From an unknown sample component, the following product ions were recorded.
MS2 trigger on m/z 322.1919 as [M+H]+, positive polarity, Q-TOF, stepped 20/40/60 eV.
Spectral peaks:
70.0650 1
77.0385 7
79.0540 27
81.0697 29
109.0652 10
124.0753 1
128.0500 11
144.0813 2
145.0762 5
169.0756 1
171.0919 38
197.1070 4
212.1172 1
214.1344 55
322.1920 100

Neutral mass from [M+H]+: 322.1919 - 1.0073 = 321.1846 Da.
Exam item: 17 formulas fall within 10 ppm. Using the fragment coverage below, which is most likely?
C20H23N3O +1.6 ppm, 100%
C17H24FN3O2 -2.0 ppm, 97%
C17H27N3OS -8.9 ppm, 97%
Going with C20H23N3O here - most fragments fit it, +1.6 ppm off, RDBE 11.
Main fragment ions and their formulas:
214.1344 C13H16N3+, loss of C7H8O
171.0919 C11H11N2+, loss of C9H13NO
128.0500 C9H6N+, loss of C11H18N2O
109.0652 C7H9O+, loss of C13H15N3
81.0697 C6H9+, loss of C14H15N3O
79.0540 C6H7+, loss of C14H17N3O
77.0385 C6H5+, loss of C14H19N3O; phenyl
Annotated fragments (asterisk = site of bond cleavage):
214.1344 *N1CCN(c2ccc3ccccc3n2)CC1
128.0500 *c1ccc2ccccc2n1
109.0652 *C(=O)C1CC12CCC2
81.0697 *C1CC12CCC2
We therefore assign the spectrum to N1(C(=O)C2CC23CCC3)CCN(c2ccc3ccccc3n2)CC1, a compound of formula C20H23N3O.
